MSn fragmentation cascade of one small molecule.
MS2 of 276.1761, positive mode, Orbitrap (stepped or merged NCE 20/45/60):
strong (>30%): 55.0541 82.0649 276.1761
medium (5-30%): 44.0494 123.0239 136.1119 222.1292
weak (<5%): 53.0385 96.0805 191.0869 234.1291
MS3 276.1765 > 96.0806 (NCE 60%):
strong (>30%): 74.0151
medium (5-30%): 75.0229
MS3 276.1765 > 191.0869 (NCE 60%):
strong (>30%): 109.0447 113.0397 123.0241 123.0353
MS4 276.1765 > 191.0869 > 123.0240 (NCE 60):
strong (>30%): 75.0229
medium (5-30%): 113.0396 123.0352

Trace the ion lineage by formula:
C17H23FNO+ -(C11H13FO)-> C6H10N+
C17H23FNO+ -(C5H11N)-> C12H12FO+ -(C5H8)-> C7H4FO+
{"adduct": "[M+H]+", "formula": "C17H22FNO", "class": "Organooxygen compounds / Carbonyl compounds", "smiles": "O=C(CC1CCN(CC2CC2)CC1)c1ccc(F)cc1"}
